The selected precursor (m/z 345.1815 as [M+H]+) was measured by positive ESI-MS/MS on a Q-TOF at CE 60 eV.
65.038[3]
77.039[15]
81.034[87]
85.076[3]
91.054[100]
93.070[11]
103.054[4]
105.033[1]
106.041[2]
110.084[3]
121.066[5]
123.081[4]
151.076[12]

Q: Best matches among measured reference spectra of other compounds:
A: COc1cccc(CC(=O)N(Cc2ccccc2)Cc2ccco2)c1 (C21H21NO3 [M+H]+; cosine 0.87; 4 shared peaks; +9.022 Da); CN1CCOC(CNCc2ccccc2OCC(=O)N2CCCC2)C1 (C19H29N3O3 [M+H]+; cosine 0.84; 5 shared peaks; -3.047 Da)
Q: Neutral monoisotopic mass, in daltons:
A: 344.1736
Q: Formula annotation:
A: C19H24N2O4
Q: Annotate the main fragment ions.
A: 151.076 C9H11O2+, 93.070 C7H9+, 91.054 C7H7+, 81.034 C5H5O+, 77.039 C6H5+
Q: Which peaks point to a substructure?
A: 91.054 = benzyl/tropylium, 77.039 = phenyl
Q: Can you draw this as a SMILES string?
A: COc1cccc(OC)c1CC(=O)N1CCN(Cc2ccco2)CC1
